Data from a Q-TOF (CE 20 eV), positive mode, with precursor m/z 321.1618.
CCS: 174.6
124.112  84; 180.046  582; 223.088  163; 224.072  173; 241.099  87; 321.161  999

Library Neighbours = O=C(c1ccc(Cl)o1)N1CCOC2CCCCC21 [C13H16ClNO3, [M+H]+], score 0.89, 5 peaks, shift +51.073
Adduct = [M+H]+
Formula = C17H21FN2O3
Smiles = CC(=O)Nc1ccc(F)c(C(=O)N2CCOC3CCCCC32)c1
Name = N-[4-fluoro-3-(octahydro-2H-1,4-benzoxazine-4-carbonyl)phenyl]acetamide
